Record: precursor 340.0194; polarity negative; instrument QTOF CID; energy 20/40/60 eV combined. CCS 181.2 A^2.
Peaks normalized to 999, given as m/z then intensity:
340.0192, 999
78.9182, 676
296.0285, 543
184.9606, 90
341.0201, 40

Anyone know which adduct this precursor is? [M-H]-. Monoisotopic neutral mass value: 341.0263. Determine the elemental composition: C14H16BrNO4. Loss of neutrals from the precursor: CO2 (carbon dioxide) to 296.0285. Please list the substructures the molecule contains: carboxylic acid, amide, methoxy, benzene ring, piperidine, aryl bromide. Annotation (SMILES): COc1cc(Br)ccc1C(=O)N1CCCC(C(=O)O)C1.
